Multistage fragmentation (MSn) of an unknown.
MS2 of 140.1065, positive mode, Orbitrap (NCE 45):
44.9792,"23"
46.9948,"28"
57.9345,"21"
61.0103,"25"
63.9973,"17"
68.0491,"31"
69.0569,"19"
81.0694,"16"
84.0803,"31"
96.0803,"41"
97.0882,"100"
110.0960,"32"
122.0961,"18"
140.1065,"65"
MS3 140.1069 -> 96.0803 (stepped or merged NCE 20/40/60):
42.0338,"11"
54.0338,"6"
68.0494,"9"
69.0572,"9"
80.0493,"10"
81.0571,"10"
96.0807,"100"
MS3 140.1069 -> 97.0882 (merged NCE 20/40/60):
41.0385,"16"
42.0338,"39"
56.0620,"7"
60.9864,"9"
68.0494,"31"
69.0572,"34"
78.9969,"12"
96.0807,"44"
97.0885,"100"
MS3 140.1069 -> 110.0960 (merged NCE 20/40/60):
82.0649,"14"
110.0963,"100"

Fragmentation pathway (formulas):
C8H14NO+ -(C2H4O)-> C6H10N+
C8H14NO+ -(C2H3O)-> C6H11N+
C8H14NO+ -(CH2O)-> C7H12N+
By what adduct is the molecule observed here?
[M+H-H2O]+
Which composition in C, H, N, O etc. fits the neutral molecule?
C8H15NO2
Identified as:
3-(1-methylpyrrolidin-2-yl)propanoic acid
Output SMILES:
CN1CCCC1CCC(=O)O
